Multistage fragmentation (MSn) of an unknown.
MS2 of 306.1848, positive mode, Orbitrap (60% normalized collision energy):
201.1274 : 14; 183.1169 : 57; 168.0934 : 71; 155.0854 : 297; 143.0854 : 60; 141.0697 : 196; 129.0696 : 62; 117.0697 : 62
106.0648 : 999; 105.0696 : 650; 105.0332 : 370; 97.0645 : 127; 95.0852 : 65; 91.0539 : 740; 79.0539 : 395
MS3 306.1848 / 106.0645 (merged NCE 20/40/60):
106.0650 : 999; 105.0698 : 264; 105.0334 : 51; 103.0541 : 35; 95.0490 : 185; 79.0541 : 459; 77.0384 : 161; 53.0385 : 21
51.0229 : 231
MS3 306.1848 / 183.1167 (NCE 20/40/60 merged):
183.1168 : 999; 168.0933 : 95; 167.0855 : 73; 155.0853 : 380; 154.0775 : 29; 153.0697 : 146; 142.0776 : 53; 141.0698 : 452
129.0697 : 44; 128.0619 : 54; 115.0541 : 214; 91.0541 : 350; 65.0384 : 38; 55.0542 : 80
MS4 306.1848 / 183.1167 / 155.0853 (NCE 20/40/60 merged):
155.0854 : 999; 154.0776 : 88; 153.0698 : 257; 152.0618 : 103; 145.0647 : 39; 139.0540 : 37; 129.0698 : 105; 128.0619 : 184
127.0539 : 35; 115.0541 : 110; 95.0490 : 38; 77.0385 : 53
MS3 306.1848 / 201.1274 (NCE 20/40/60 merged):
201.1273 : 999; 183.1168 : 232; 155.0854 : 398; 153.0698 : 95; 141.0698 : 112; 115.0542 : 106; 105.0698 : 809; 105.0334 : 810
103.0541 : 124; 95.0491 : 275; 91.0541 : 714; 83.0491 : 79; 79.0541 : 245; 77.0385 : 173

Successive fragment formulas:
C21H24NO+, minus C14H16O gives C7H8N+
C21H24NO+, minus C7H9NO gives C14H15+, minus C2H4 gives C12H11+
C21H24NO+, minus C7H7N gives C14H17O+
1. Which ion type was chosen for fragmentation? [M+H]+
2. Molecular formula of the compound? C21H23NO
3. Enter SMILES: CC12CCCC(=O)C1C(c1ccccc1)NC2c1ccccc1
